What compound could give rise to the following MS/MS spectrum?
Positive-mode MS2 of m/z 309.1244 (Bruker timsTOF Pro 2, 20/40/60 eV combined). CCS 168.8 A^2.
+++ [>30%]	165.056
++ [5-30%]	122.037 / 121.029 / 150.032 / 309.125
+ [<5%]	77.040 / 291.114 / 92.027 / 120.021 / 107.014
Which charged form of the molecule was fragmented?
[M+H]+
Deduce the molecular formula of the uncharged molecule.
C18H16N2O3
Which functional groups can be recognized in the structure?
amide, methoxy, benzene ring, pyridine
Proposed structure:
COc1cccc(C(=O)Nc2cccc3cccnc23)c1OC
